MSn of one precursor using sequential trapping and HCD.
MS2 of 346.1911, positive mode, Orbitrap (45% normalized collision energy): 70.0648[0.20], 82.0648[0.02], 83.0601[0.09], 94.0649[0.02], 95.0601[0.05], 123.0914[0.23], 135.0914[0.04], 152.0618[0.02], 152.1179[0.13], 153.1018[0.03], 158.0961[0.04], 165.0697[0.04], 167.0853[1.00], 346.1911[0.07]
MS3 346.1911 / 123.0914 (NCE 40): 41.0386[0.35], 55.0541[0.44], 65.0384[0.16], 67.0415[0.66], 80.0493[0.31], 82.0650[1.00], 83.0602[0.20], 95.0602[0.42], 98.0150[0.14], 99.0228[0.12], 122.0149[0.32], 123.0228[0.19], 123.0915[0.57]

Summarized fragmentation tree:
C22H24N3O+, minus C15H13NO gives C7H11N2+
Ionized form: [M+H]+
Molecular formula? C22H23N3O
2D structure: C(C1CN(C(=O)C(c2ccccc2)c2ccccc2)C1)n1ccnc1C
Any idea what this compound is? 1-{3-[(2-methyl-1H-imidazol-1-yl)methyl]azetidin-1-yl}-2,2-diphenylethan-1-one
